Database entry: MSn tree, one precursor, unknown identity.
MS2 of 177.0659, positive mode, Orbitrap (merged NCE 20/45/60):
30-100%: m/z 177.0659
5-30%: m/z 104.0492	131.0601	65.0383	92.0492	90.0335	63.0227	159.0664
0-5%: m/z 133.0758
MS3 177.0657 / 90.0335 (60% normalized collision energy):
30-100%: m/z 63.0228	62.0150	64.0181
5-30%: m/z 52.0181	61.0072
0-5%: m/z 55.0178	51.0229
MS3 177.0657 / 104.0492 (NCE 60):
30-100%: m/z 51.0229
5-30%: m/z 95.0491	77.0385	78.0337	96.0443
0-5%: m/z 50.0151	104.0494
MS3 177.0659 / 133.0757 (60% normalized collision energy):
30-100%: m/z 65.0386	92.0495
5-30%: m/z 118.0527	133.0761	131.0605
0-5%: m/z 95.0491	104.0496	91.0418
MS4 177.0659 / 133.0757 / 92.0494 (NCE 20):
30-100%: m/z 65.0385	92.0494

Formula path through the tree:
C9H9N2O2+, minus CO2 gives C8H9N2+, minus C2H3N gives C6H6N+
Adduct	[M+H]+
Formula	C9H8N2O2
Smiles	Cn1cnc2cccc(C(=O)O)c21
